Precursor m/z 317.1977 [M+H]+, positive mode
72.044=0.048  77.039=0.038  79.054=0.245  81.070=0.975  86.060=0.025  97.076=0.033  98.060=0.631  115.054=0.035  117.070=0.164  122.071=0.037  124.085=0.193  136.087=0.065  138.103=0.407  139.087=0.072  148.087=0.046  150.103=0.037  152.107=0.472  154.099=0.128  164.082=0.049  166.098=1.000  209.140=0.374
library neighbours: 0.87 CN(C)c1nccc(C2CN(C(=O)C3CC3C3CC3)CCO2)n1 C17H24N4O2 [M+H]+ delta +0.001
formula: C17H24N4O2
fragments: 166.098 C8H12N3O+; 98.060 C5H8NO+; 81.070 C6H9+
smiles: CN(C)c1nccc(C2CN(C(=O)C3CC=CCC3)CCO2)n1
instrument: Bruker timsTOF Pro 2
collision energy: 40 eV
ccs: 180.2
